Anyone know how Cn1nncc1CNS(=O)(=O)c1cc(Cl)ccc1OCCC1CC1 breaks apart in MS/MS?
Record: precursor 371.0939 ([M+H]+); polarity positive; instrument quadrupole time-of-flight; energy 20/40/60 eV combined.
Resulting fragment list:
|m/z|rel. int. [%]|
|---|---|
|69.070|3|
|83.061|4|
|84.056|31|
|96.056|22|
|97.051|13|
|111.067|35|
|113.083|52|
|174.962|2|
|181.146|4|
|303.031|15|
|371.094|100|
CCS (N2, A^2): 188.7
